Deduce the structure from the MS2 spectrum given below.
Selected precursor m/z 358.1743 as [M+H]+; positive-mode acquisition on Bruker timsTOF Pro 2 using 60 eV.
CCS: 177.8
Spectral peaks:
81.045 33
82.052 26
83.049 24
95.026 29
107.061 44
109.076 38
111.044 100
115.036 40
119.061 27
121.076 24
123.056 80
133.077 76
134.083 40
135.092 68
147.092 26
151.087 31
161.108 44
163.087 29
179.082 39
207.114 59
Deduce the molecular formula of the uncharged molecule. C17H22F3N3O2. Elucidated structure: CCn1ccnc1C1OCCCC1C(=O)N1CC=C(C(F)(F)F)CC1.
